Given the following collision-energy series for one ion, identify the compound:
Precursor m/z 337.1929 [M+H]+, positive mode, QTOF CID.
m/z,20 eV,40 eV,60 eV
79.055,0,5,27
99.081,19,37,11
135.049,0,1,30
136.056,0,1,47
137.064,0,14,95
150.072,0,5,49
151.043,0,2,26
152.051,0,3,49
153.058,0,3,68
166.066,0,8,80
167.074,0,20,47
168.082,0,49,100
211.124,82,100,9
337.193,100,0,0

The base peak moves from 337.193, C18H26FN2O3+, at the lowest energy to 168.082, C9H11FNO+, at the highest.
Question: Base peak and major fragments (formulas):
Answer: 211.124 C11H16FN2O+, 168.082 C9H11FNO+, 167.074 C9H10FNO+, 166.066 C9H9FNO+, 153.058 C8H8FNO+, 152.051 C8H7FNO+, 151.043 C8H6FNO+, 150.072 C9H9FN+
Question: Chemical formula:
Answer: C18H25FN2O3
Question: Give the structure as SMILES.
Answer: COc1cc(N2CCN(C(=O)C3CCCOC3C)CC2)ccc1F
Question: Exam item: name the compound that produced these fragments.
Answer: 1-(4-fluoro-3-methoxyphenyl)-4-(2-methyloxane-3-carbonyl)piperazine
